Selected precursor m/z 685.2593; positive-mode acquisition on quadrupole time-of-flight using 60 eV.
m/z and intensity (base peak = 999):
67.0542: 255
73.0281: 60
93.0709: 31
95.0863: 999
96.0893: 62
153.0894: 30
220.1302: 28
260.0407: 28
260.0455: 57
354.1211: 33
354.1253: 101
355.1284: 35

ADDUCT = [2M+Na]+
FORMULA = C17H21N3O2S
FRAGMENTS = 95.0863 C7H11+; 93.0709 C7H9+; 67.0542 C5H7+
GROUPS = sulfonamide; benzene ring; pyrazole
SMILES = CN(C(C1CC1)C1CC1)S(=O)(=O)c1cnn(-c2ccccc2)c1
NAME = N-(dicyclopropylmethyl)-N-methyl-1-phenyl-1H-pyrazole-4-sulfonamide
